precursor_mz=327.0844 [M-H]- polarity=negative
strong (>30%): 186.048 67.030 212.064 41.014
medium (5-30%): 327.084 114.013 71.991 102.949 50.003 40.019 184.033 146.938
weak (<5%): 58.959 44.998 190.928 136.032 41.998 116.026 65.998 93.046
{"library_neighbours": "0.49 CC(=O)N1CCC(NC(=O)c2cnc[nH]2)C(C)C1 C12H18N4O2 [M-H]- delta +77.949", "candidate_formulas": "C12H14F2N6OS (-0.3 ppm), C12H20ClF2N2O2P (-0.7 ppm), C12H21ClO8 (-2.5 ppm), C14H15ClF2N4O (+4.4 ppm); 37 CHNOPSFCl formulas within 5 ppm", "formula": "C12H14F2N6OS", "fragments": "212.064 C9H8F2N3O-, 186.048 C7H6F2N3O-, 67.030 C3H3N2-", "smiles": "Cc1nsc(N2CCN(c3nc(C(F)F)cc(=O)[nH]3)CC2)n1", "instrument": "Orbitrap ID-X, MSn scans merged into one pseudo-MS2", "collision_energy": "merged NCE 20/30/40/45/60"}
